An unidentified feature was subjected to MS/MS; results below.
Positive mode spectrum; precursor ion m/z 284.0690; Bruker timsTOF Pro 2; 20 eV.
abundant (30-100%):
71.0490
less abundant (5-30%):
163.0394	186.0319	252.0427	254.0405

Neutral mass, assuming [M+H]+: 284.0690 - 1.0073 = 283.0617 Da.
Accurate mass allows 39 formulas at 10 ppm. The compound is C13H14ClNO4 (+2.1 ppm, 7 rings plus double bonds).
Fragment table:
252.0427 C12H11ClNO3+, loss of methanol (CH4O)
186.0319 C8H9ClNO2+, loss of C5H6O2
163.0394 C9H7O3+, loss of C4H8ClNO
71.0490 C4H7O+, loss of C9H8ClNO3
Explained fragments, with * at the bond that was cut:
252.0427 *C(=O)c1ccc(Cl)c(NC(=O)C2CCCO2)c1
186.0319 *Nc1cc(C(=O)OC)ccc1Cl
71.0490 *C1CCCO1
Identified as methyl 4-chloro-3-(oxolane-2-amido)benzoate (C13H14ClNO4); SMILES: O=C(Nc1cc(C(=O)OC)ccc1Cl)C1CCCO1
Without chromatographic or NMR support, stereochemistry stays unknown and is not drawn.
